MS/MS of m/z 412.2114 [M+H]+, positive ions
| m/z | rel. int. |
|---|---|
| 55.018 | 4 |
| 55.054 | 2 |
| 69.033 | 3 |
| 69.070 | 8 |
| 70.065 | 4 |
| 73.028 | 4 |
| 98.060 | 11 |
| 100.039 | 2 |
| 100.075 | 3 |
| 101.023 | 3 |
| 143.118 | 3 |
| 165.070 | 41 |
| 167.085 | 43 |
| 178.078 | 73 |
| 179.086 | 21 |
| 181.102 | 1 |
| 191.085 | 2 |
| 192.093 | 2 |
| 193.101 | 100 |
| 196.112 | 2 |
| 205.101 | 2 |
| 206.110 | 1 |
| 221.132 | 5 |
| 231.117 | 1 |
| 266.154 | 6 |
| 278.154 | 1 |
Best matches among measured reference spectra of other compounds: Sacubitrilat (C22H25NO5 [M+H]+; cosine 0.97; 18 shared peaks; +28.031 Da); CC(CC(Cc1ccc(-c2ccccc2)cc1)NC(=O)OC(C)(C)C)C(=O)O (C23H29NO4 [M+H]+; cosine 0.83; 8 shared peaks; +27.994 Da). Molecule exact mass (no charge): 411.2046. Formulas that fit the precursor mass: C19H30ClN5O3 (+1.0 ppm), C24H29NO5 (-1.1 ppm), C18H30N5O4P (+1.4 ppm), C19H29F4NO4 (+2.1 ppm), C19H32F3NO3S (-3.3 ppm); 38 CHNOPSFCl formulas within 5 ppm. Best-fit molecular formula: C24H29NO5. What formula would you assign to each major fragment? 193.101 C15H13+; 179.086 C14H11+; 178.078 C14H10+; 167.085 C13H11+; 165.070 C13H9+. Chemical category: Benzene and substituted derivatives / Biphenyls and derivatives. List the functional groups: carboxylic acid; ester; amide; benzene ring. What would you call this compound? Sacubitril. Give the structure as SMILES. CCOC(=O)C(C)CC(Cc1ccc(-c2ccccc2)cc1)NC(=O)CCC(=O)O. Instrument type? Orbitrap ID-X. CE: NCE 60%.
